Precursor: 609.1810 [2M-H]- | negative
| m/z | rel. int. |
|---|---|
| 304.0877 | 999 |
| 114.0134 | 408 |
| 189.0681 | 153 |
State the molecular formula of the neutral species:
C13H15N5O2S
Name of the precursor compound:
N-methyl-3-({[(5-methyl-1,3,4-thiadiazol-2-yl)carbamoyl]amino}methyl)benzamide
Compound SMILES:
CNC(=O)c1cccc(CNC(=O)Nc2nnc(C)s2)c1
MS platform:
Bruker timsTOF Pro 2
Energy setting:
20/40/60 eV combined
CCS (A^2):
237.5
